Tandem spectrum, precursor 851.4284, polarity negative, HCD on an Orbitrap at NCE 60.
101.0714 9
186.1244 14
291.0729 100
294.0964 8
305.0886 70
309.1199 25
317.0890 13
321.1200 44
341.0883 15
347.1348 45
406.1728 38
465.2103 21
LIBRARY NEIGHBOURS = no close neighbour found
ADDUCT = [M+HCOO]-
NEUTRAL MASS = 806.4291
FORMULA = C42H56F2N8O6
GROUPS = amide, alcohol, secondary amine, benzene ring, indole, pyrrolidine, aryl fluoride
NAME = Birinapant
SMILES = C(C)C(NC(=O)C(C)NC)C(=O)N1CC(O)CC1Cc1c(-c2[nH]c3cc(F)ccc3c2CC2CC(O)CN2C(=O)C(CC)NC(=O)C(C)NC)[nH]c2cc(F)ccc12
